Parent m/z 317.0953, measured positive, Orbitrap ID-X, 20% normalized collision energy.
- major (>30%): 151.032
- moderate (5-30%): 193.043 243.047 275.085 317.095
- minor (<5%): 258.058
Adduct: [M+H]+
Neutral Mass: 316.0882
Precursor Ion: C16H17N2O3S+
Fragments: 275.085 C14H15N2O2S+, 243.047 C14H11O2S+, 193.043 C9H9N2OS+, 151.032 C7H7N2S+
Neutral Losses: C2H2O (ketene) to 275.085
Formula: C16H16N2O3S
Rdbe: 10
Groups: amide; phenol; methoxy; benzene ring; thiophene
Smiles: COc1ccc(C2CC(c3ccsc3)=NN2C(C)=O)cc1O
